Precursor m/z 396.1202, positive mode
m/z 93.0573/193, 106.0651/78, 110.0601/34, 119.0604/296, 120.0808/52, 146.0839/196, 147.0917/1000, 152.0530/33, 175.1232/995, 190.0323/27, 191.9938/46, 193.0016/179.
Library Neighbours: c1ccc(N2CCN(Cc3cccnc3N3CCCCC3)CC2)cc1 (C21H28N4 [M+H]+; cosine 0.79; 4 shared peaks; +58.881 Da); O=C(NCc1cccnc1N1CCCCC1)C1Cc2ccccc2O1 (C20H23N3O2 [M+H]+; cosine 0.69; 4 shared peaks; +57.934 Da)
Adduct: [M]+
Formula: C21H22N3OS2+
Fragments: 106.0651 C7H8N+; 93.0573 C6H7N+
Class: Organoheterocyclic compounds / Benzothiazoles
Smiles: CCn1c(=Cc2cccc[n+]2CC)sc(=C2Sc3ccccc3N2C)c1=O
Instrument: Orbitrap ID-X
Collision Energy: NCE 60
